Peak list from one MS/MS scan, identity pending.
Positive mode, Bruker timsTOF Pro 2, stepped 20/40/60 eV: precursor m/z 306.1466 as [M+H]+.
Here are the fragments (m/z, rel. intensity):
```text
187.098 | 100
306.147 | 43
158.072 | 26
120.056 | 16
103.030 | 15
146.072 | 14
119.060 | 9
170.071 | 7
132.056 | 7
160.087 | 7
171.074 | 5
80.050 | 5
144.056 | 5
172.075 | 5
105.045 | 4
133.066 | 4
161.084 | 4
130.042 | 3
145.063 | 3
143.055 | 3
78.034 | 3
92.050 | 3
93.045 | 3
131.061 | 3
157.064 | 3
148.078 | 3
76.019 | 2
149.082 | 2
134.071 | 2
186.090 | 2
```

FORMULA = C16H15N7
SMILES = Cc1cc2c(N3CC(Nc4ncccc4C#N)C3)nccn2n1
NAME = 2-[(1-{2-methylpyrazolo[1,5-a]pyrazin-4-yl}azetidin-3-yl)amino]pyridine-3-carbonitrile
